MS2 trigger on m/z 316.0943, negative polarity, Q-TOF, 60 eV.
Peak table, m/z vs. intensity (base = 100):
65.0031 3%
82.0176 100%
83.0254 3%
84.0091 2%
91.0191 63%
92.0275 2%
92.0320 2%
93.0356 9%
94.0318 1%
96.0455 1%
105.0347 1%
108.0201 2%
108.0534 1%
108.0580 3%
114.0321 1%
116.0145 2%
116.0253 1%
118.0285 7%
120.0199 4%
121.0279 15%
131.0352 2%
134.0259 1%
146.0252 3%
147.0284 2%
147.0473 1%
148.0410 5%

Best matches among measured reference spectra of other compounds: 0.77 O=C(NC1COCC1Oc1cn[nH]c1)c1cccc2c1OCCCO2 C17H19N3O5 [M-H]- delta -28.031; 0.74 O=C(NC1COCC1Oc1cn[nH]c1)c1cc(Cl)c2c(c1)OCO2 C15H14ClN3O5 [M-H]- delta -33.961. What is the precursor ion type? [M-H]-. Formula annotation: C15H15N3O5. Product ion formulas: 121.0279 C7H5O2-; 91.0191 C6H3O-; 82.0176 C3H2N2O-. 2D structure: C1Oc2ccc(C(=O)NC3COCC3Oc3cn[nH]c3)cc2O1.
